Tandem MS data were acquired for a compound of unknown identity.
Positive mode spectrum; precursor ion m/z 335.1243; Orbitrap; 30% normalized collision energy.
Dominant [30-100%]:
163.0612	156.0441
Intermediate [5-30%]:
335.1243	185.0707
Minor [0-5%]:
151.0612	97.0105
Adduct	[M+H]+
Formula	C17H14N6O2
Smiles	COc1ccc2nnc(CNC(=O)c3ccc4ncccc4c3)n2n1
